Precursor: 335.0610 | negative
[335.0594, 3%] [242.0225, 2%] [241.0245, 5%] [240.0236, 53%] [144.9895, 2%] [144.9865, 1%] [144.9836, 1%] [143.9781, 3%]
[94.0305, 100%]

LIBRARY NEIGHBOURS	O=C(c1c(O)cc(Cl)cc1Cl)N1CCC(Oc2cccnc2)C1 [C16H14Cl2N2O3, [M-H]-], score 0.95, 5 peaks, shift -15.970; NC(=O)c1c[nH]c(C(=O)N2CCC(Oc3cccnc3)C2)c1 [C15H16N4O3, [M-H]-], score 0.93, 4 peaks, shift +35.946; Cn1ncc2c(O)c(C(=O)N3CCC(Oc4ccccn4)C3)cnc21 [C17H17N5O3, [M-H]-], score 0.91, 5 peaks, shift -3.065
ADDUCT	[M-H]-
FORMULA	C16H14ClFN2O3
FRAGMENTS	240.0236 C11H8ClFNO2-
SMILES	O=C(c1cc(F)cc(Cl)c1O)N1CCC(Oc2ccccn2)C1
INSTRUMENT	Bruker timsTOF Pro 2
COLLISION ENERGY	20/40/60 eV combined
CCS	174.4
